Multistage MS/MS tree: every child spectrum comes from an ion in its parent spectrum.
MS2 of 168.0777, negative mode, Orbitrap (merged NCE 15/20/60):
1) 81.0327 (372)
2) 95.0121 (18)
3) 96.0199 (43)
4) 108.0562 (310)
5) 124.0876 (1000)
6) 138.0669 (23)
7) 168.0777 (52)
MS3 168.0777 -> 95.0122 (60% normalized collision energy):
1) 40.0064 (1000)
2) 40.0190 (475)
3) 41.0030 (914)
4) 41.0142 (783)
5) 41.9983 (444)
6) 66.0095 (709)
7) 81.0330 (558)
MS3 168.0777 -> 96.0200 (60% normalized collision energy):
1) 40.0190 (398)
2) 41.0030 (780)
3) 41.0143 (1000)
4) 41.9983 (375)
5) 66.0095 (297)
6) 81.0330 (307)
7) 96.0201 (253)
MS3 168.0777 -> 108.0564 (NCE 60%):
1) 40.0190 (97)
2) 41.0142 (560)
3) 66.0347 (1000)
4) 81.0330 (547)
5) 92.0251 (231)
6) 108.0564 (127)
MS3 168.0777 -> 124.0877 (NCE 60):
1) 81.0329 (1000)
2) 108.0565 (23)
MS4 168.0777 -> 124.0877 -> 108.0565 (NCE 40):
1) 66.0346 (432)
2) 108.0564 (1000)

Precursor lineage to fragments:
C7H10N3O2- -(C4H8O)-> C3H2N3O-
C7H10N3O2- -(C2H4O2)-> C5H6N3-
C7H10N3O2- -(CO2)-> C6H10N3- -(CH4)-> C5H6N3-
- which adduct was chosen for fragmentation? [M-H]-
- What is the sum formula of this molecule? C7H11N3O2
- Proposed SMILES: CC(C)C(C(=O)O)c1ncn[nH]1
